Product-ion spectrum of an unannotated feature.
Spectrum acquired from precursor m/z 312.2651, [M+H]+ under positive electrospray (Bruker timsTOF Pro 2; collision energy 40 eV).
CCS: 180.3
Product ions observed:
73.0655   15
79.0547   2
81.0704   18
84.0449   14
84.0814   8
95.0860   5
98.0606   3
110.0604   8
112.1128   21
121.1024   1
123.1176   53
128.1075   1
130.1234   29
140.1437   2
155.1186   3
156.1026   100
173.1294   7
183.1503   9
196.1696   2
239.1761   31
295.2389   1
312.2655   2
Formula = C17H33N3O2
Smiles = CC1CN(C(=O)NC2CC(C)(C)NC(C)(C)C2)CC(C)(C)O1
